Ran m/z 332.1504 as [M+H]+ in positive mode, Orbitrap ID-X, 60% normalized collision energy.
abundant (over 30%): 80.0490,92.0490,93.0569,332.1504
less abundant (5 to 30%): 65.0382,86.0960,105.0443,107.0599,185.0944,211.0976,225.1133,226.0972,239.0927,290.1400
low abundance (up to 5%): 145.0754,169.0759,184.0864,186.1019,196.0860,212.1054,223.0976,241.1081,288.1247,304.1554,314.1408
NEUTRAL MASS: 331.1433
FRAGMENTS: 225.1133 C13H13N4+; 211.0976 C12H11N4+; 93.0569 C6H7N+; 92.0490 C6H6N+; 80.0490 C5H6N+
FORMULA: C19H17N5O
SMILES: Cc1nc(-c2cccnc2)nc2c1CCC(=O)N2Cc1ccncc1
NAME: 4-METHYL-2-(PYRIDIN-3-YL)-8-[(PYRIDIN-4-YL)METHYL]-5H,6H,7H,8H-PYRIDO[2,3-D]PYRIMIDIN-7-ONE
